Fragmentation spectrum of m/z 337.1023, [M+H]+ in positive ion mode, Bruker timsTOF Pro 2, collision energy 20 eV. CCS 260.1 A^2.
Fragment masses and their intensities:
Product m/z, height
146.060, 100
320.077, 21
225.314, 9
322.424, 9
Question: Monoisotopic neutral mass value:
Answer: 336.0944
Question: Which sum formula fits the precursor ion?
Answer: C16H18FN2O3S+
Question: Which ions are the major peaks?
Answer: 320.077 C16H15FNO3S+
Question: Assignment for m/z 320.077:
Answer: C16H15FNO3S+
Question: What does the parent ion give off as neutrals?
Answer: H3N (ammonia) to 320.077
Question: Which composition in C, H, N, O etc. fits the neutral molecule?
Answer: C16H17FN2O3S
Question: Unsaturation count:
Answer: 9
Question: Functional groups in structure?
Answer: methoxy, primary amine, sulfonamide, benzene ring, aryl fluoride
Question: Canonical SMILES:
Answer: COc1cc(F)ccc1S(=O)(=O)NC1Cc2ccccc2C1N
Question: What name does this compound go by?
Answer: N-[(1R,2R)-1-amino-2,3-dihydro-1H-inden-2-yl]-4-fluoro-2-methoxybenzene-1-sulfonamide
